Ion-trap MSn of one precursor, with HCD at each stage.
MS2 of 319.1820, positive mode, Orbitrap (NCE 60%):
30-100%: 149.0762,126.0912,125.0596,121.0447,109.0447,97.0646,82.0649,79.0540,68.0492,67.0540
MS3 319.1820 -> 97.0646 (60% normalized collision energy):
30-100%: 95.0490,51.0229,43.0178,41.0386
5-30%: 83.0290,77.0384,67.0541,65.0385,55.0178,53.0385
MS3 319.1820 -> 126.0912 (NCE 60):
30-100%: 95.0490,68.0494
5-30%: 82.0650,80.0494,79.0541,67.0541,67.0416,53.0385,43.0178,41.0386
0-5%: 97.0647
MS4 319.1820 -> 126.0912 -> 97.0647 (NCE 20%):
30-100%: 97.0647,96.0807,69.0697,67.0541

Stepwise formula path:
C18H24FN2O2+ -(C12H15FN2O)-> C6H9O+
C18H24FN2O2+ -(C11H12FNO)-> C7H12NO+ -(CH3N)-> C6H9O+
1. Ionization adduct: [M+H]+
2. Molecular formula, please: C18H23FN2O2
3. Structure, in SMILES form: O=C(NCC1(c2ccc(F)cc2)CC1)C12CNCC1CCOC2
